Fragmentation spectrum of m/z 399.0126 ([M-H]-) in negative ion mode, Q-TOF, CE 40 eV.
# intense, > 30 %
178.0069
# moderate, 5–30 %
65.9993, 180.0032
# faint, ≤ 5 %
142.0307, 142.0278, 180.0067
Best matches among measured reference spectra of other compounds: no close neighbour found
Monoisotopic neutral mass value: 400.0197
Formula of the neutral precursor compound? C18H10ClFN4O2S
Precursor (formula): C18H9ClFN4O2S-
For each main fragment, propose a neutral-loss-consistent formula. 178.0069 C9H5ClNO-
What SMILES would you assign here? O=C(Nc1nc(-c2ccc(F)cc2)ns1)c1cc(-c2ccccc2Cl)on1
